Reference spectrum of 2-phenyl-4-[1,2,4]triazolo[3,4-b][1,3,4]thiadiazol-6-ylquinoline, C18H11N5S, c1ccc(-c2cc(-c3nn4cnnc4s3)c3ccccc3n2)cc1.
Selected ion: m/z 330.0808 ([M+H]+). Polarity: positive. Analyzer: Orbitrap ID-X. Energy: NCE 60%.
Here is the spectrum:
274.0560[20],271.0978[7],261.0479[10],249.0604[71],248.0526[8],245.0944[8],244.0868[53],242.0837[9],231.0915[100],230.0836[7],229.0759[24],217.0759[10],204.0805[67] (C15H10N+),203.0727[21] (C15H9N+),190.0647[11],177.0696[10]
